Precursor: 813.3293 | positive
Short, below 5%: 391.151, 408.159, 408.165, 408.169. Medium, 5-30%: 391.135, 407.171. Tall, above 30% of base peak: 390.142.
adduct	[2M+H]+
formula	C20H21F3N4O2
fragments	390.142 C20H19F3N3O2+
smiles	NC(=O)c1cnn2c1CC(CNC(=O)C1(c3cccc(C(F)(F)F)c3)CC1)CC2
instrument	Bruker timsTOF Pro 2
collision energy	40 eV
ccs	278.0
